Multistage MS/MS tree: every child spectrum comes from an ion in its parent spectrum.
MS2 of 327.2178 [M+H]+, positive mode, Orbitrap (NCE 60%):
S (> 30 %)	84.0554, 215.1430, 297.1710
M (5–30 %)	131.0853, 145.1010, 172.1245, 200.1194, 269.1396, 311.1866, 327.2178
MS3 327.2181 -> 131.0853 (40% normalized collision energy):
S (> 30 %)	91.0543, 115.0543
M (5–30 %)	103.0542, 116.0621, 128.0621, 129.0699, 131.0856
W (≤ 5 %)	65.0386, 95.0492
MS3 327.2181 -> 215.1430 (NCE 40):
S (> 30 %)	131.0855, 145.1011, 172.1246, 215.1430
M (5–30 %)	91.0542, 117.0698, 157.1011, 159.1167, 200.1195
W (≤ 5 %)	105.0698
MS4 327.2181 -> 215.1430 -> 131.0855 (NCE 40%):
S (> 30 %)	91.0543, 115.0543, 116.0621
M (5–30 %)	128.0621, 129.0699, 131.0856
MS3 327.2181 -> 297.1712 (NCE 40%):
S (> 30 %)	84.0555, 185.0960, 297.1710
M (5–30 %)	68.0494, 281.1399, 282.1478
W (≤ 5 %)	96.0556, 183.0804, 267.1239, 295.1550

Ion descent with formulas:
C19H27N4O+ -(C9H16N4O)-> C10H11+
C19H27N4O+ -(C4H8N4)-> C15H19O+ -(C5H8O)-> C10H11+
C19H27N4O+ -(C2H6)-> C17H21N4O+
Deduce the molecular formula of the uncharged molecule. C19H26N4O. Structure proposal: Cn1nncc1CNC(=O)c1ccc2c(c1)C(C)(C)CCC2(C)C.
